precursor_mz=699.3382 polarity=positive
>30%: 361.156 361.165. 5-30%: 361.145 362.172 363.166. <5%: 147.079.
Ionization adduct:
[2M+Na]+
Neutral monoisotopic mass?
338.1743
Which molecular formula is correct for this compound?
C19H22N4O2
Please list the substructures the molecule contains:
urea, benzene ring, pyridine, furan
What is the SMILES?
CN(Cc1cc2ccccc2o1)C(=O)NCc1ccnc(N(C)C)c1
MS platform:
Bruker timsTOF Pro 2
CE:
stepped 20/40/60 eV
Collision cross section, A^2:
245.8
